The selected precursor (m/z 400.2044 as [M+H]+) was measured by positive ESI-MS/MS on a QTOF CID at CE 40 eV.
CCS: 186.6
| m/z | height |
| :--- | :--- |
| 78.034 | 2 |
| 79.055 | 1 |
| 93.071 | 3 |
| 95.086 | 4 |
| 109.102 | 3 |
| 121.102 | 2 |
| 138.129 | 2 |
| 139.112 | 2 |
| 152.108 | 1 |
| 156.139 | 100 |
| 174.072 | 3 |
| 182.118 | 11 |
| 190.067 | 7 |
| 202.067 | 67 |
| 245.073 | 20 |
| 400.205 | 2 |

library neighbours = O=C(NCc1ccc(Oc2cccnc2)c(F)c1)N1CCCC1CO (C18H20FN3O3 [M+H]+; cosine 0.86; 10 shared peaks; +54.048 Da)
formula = C22H26FN3O3
smiles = C1COCCC1C1CCN(C(=O)NCc2ccc(Oc3cccnc3)c(F)c2)C1
